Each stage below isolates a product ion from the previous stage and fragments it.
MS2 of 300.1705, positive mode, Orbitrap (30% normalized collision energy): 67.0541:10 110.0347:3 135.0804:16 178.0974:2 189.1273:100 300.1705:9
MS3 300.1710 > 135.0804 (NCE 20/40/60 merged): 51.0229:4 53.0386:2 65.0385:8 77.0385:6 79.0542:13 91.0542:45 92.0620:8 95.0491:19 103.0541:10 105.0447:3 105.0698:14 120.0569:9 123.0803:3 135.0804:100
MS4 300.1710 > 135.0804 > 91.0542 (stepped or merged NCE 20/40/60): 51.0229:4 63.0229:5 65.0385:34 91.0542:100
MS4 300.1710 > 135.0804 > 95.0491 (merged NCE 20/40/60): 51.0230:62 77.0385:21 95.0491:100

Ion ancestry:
C17H22N3O2+ -(C8H11N3O)-> C9H11O+ -(C2H4O)-> C7H7+
C17H22N3O2+ -(C8H11N3O)-> C9H11O+ -(C3H4)-> C6H7O+
adduct	[M+H]+
formula	C17H21N3O2
smiles	c1cc(C)c(OC)cc1C1(C(=O)Nc2cn[nH]c2)CCCC1
